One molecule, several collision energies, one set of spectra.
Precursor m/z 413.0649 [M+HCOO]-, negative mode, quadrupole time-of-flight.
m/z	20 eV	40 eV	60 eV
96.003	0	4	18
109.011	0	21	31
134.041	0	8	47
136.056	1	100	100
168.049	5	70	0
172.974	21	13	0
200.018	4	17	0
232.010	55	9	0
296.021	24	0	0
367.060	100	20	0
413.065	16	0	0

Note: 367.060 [C16H16FN2O3S2-] is the top peak at low CE, replaced by 136.056 [C8H7FN-] once the energy is high.
Fragment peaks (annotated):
367.060 C16H16FN2O3S2-, 232.010 C8H10NO3S2-, 200.018 C8H7FNO2S-, 172.974 C6H5O2S2-, 168.049 C8H10NOS-, 136.056 C8H7FN-, 134.041 C8H5FN-, 96.003 C5H4S-
From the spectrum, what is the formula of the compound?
C16H17FN2O3S2
Canonical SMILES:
CC(=O)NCCc1ccc(S(=O)(=O)N2CCc3cc(F)ccc32)s1
